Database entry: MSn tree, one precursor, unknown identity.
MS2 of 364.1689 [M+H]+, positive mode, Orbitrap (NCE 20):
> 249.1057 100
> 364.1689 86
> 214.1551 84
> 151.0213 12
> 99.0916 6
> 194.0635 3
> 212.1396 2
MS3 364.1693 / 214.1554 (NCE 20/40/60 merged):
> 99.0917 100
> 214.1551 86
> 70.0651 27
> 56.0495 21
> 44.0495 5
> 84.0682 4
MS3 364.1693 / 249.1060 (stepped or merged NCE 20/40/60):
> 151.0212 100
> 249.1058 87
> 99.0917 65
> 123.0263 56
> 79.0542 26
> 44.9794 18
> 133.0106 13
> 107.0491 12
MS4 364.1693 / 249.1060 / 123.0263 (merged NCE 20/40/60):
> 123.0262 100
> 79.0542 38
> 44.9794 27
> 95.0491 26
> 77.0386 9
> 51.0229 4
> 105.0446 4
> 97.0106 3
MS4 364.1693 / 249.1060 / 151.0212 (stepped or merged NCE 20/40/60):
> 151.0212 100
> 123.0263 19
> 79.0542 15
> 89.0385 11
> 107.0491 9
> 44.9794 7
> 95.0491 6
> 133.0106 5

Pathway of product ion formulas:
C18H26N3O3S+, minus C8H6OS gives C10H20N3O2+
C18H26N3O3S+, minus C5H9NO2 gives C13H17N2OS+, minus C6H10N2O gives C7H7S+
C18H26N3O3S+, minus C5H9NO2 gives C13H17N2OS+, minus C5H10N2 gives C8H7OS+
What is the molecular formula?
C18H25N3O3S
Translate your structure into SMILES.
O=C(CN1CCN(C(=O)C2CC2c2ccsc2)CC1)N1CCOCC1
